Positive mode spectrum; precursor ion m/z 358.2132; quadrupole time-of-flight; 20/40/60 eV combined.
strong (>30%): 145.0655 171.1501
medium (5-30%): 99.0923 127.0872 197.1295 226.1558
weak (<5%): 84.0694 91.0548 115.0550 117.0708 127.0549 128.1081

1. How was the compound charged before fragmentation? [M+H]+
2. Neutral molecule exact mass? 357.2052
3. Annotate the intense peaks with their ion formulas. 226.1558 C11H20N3O2+, 197.1295 C10H17N2O2+, 171.1501 C9H19N2O+, 145.0655 C10H9O+, 127.0872 C6H11N2O+, 115.0550 C9H7+, 99.0923 C5H11N2+
4. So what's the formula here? C20H27N3O3
5. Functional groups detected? tertiary amine; urea; benzene ring; piperazine; furan
6. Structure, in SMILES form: Cc1c(CNC(=O)N2CCN(CC3CCOC3)CC2)oc2ccccc12
